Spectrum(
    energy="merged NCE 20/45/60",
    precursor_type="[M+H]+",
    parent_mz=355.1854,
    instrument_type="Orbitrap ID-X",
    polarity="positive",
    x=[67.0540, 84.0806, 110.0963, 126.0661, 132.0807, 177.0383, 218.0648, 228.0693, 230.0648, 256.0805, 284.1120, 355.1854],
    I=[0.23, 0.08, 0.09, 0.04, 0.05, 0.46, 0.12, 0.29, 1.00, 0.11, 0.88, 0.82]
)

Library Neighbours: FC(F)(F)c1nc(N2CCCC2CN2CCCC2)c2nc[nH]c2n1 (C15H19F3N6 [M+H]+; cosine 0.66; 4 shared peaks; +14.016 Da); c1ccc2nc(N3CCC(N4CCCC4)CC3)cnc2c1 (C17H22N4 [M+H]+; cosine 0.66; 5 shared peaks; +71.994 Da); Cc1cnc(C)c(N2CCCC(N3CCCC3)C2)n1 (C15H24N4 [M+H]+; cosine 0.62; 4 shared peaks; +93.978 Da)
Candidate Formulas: C16H21F3N6 (+0.4 ppm), C20H31ClOS (-0.8 ppm), C13H23ClN10 (-4.1 ppm); 25 CHNOPSFCl formulas within 5 ppm
Formula: C16H21F3N6
Fragments: 284.1120 C12H13F3N5+, 230.0648 C8H7F3N5+, 67.0540 C5H7+
Smiles: Cc1cc(N2CCCC(N3CCCC3)C2)n2nc(C(F)(F)F)nc2n1
